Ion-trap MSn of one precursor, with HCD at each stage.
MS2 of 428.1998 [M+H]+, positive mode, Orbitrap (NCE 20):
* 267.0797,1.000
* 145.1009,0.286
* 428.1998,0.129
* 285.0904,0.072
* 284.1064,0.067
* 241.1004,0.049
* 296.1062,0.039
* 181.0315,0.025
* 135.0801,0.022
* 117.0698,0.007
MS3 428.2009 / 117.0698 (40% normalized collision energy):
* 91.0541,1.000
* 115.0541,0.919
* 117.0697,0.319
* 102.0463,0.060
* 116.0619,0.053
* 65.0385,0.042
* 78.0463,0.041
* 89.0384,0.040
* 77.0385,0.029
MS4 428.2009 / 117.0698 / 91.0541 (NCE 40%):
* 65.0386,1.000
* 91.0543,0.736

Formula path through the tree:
C23H30N3O3S+, minus C14H21N3O3S gives C9H9+, minus C2H2 gives C7H7+
Proposed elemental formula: C23H29N3O3S. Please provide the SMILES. CN(C)S(=O)(=O)c1cccc2c1CCN(C(=O)NCC1(Cc3ccccc3)CC1)C2.
